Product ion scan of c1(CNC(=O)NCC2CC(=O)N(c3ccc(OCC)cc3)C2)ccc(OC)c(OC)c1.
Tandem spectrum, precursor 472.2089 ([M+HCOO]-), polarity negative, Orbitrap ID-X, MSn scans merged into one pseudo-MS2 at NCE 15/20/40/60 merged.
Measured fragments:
#m/z,Intensität,Zuordnung
44.9977,0.67,
90.0349,0.02,C6H4N-
92.0267,0.04,C6H4O-
93.0345,0.15,C6H5O-
118.0298,0.10,C7H4NO-
120.0455,1.00,C7H6NO-
204.0902,0.41,C11H12N2O2-
233.1290,0.14,C13H17N2O2-
472.2083,0.09,
